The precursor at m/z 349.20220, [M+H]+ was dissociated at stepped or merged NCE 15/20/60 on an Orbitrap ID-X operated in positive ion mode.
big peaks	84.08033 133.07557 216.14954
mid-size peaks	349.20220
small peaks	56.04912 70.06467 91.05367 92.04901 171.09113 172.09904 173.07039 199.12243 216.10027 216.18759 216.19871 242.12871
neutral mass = 348.1950
formula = C21H24N4O
precursor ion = C21H25N4O+
fragments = 216.14954 C13H18N3+; 133.07557 C8H9N2+; 84.08033 C5H10N+
diagnostic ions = 84.08033 = tetrahydropyridinium (piperidine type)
smiles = Cn1c(C2CCCCN2C(=O)NCc2ccccc2)nc2ccccc21
name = N-benzyl-2-(1-methyl-1H-1,3-benzodiazol-2-yl)piperidine-1-carboxamide
